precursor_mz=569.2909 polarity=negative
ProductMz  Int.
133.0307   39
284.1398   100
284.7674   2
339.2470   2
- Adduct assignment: [2M-H]-
- State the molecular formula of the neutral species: C16H19N3O2
- Peak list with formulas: 284.1398 C16H18N3O2-; 133.0307 C8H5O2-
- Which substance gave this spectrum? N-(5-cyclopentyl-1H-pyrazol-3-yl)-2-(3-hydroxyphenyl)acetamide
- SMILES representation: c1c(NC(=O)Cc2cccc(O)c2)n[nH]c1C1CCCC1
- Instrument: Bruker timsTOF Pro 2
- CE: 40 eV
